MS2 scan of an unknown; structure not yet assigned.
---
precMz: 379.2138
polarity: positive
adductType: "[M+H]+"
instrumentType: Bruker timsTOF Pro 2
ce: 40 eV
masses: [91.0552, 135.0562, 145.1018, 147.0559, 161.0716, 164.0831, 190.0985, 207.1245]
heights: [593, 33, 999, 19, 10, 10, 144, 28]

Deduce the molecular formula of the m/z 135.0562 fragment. C7H7N2O+. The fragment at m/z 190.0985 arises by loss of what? C12H15NO. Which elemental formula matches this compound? C22H26N4O2. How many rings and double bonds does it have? 12. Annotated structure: c1ccc(C2(C(=O)N3CCN(c4ncccc4C(N)=O)CC3)CCCC2)cc1.
